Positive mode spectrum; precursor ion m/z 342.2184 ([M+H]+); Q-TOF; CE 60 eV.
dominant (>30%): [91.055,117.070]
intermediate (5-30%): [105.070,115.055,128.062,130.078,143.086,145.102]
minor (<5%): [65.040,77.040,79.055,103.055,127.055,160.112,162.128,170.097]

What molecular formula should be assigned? C20H27N3O2. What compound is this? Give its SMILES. O=C(NCC1CC(=O)N(C2CC2)C1)N1CCC(Cc2ccccc2)C1.
